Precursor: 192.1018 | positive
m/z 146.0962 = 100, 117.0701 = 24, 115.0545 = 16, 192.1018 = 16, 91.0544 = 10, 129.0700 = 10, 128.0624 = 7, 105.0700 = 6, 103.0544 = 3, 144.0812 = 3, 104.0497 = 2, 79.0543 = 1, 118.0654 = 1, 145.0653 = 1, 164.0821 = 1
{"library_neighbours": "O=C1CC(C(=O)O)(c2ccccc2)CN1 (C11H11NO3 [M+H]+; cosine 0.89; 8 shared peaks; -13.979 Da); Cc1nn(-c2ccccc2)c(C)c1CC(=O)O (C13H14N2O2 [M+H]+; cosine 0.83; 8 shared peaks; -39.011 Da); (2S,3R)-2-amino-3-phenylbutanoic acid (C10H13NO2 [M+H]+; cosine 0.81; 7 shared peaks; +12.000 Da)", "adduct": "[M+H]+", "neutral_mass": "191.0946", "formula": "C11H13NO2", "neutral_losses": "CH2O2 (formic acid (or H2O + CO)) to 146.0962; C2H5NO2 (glycine) to 117.0701", "diagnostic_ions": "91.0544 = benzyl/tropylium", "smiles": "O=C(O)C1NCCC1c1ccccc1", "instrument": "Orbitrap ID-X", "collision_energy": "stepped or merged NCE 20/30/60"}
